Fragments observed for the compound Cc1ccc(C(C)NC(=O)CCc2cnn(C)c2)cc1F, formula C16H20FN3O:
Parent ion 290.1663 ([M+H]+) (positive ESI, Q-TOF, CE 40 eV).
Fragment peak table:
91.055 17
95.061 33
109.045 5
115.055 42
117.070 47
135.061 9
137.076 100
